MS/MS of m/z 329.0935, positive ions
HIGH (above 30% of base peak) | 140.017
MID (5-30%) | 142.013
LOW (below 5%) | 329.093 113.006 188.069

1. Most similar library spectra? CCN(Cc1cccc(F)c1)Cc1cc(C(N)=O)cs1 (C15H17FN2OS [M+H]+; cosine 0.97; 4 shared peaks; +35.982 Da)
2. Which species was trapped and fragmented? [M+H]+
3. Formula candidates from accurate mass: C15H15F3N2OS (+1.5 ppm), C9H18Cl2F4N4 (+5.4 ppm), C14H17FN2O4S (-9.4 ppm); 82 CHNOPSFCl formulas within 10 ppm
4. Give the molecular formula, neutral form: C15H15F3N2OS
5. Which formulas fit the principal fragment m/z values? 140.017 C6H6NOS+, 113.006 C5H5OS+
6. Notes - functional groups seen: amide, tertiary amine, benzene ring, thiophene, trifluoromethyl
7. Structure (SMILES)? CN(Cc1ccc(C(F)(F)F)cc1)Cc1cc(C(N)=O)cs1
8. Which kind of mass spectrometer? Bruker timsTOF Pro 2
9. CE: 20 eV
10. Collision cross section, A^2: 177.6
